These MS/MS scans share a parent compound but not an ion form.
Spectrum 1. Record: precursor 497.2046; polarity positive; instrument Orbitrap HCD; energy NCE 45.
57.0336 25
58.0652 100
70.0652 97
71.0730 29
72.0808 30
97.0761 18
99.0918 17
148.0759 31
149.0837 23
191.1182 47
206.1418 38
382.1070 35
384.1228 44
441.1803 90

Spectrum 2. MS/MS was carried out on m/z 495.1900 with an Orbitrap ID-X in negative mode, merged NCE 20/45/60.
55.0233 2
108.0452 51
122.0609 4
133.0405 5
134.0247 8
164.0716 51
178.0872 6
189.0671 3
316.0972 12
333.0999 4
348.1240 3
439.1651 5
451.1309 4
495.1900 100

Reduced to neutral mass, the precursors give 496.1973 from 497.2046 as [M+H]+; 496.1973 from 495.1900 as [M-H]-.
Question: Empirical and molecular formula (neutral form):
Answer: C25H29ClN6O3
Question: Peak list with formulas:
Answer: from the [M+H]+ precursor, 72.0808 C4H10N+; 71.0730 C4H9N+; 70.0652 C4H8N+; 58.0652 C3H8N+; 57.0336 C3H5O+
Question: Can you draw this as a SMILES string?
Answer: CCC(=O)Nc1cccc(Oc2nc(Nc3ccc(N4CCN(C)CC4)cc3OC)ncc2Cl)c1
